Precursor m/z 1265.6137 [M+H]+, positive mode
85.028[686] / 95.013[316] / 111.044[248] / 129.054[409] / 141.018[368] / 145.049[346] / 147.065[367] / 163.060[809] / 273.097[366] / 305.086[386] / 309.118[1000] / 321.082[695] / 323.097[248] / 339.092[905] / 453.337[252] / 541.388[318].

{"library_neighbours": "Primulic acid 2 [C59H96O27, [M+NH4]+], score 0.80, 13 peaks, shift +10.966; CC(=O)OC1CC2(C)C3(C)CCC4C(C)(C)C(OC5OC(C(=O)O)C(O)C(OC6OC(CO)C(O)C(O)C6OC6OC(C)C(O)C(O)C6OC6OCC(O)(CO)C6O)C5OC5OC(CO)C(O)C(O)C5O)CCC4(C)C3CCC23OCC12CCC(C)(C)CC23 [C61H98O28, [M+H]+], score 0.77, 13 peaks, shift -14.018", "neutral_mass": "1264.6088", "formula": "C60H96O28", "fragments": "339.092 C12H19O11+; 321.082 C12H17O10+; 309.118 C12H21O9+; 305.086 C12H17O9+; 163.060 C6H11O5+; 141.018 C6H5O4+; 129.054 C6H9O3+; 85.028 C4H5O2+", "class": "Lipids and lipid-like molecules > Prenol lipids > Terpene glycosides", "smiles": "CC(=O)OC1C(OC(=O)C(C)C)C2(CO)C(CC1(C)C)C1=CCC3C4(C)CCC(OC5OC(C)C(OC6OC(C(=O)O)C(O)C(OC7OC(CO)C(O)C(O)C7OC7OC(CO)C(O)C(O)C7O)C6O)C(O)C5O)C(C)(C)C4CCC3(C)C1(C)C(O)C2O", "instrument": "Orbitrap ID-X", "collision_energy": "NCE 15/20/60 merged"}
